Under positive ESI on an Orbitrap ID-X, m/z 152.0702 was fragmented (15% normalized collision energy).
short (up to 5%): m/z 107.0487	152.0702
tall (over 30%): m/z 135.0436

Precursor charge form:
[M+H]+
What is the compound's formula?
C8H9NO2
Substructure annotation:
carboxylic acid, primary amine, benzene ring
Structure, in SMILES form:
NCc1ccc(C(=O)O)cc1
Q: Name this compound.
4-(Aminomethyl)benzoic acid
